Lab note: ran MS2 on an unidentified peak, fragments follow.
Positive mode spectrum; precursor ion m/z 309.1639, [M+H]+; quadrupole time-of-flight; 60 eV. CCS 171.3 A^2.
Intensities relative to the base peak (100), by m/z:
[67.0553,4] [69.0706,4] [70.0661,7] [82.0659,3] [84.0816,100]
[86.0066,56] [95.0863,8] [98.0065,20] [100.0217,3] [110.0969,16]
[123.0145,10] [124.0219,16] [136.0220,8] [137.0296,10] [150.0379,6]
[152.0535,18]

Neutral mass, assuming [M+H]+: 309.1639 - 1.0073 = 308.1566 Da.
Filtering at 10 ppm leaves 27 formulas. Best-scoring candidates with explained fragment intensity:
C16H24N2O2S +2.5 ppm, 100%
C9H21FN8OS +7.5 ppm, 95%
C11H22F2N6S -9.2 ppm, 95%
In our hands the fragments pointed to C16H24N2O2S: +2.5 ppm, RDBE 6.
Candidate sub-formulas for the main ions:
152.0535 C8H10NS+, loss of C8H15NO2
137.0296 C7H7NS+, loss of C9H18NO2
124.0219 C6H6NS+, loss of C10H19NO2
123.0145 C6H5NS+, loss of C10H20NO2
110.0969 C7H12N+, loss of C9H13NO2S
98.0065 C4H4NS+, loss of C12H21NO2
95.0863 C7H11+, loss of C9H14N2O2S
86.0066 C3H4NS+, loss of C13H21NO2
84.0816 C5H10N+, loss of C11H15NO2S; tetrahydropyridinium (piperidine type)
Annotation: CC(OC1CCCC1)C(=O)N1CCCCC1c1nccs1, C16H24N2O2S
